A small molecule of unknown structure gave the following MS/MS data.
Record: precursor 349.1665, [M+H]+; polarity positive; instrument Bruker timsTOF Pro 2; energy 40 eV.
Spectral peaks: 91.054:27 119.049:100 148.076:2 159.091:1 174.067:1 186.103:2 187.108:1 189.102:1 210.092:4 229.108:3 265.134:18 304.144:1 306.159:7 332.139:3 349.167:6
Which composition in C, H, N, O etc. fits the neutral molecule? C20H20N4O2. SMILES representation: CCc1c(C(N)=O)cnn1-c1ccc(NC(=O)c2ccc(C)cc2)cc1.
